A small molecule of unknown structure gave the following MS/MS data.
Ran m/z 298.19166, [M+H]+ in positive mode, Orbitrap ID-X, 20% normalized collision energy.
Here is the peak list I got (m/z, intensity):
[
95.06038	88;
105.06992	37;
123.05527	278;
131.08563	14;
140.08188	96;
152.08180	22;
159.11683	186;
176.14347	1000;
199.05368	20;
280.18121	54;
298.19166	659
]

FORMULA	C18H23N3O
SMILES	Cc1ccc(C2CCCCN2C(=O)Cc2ccn(C)n2)cc1
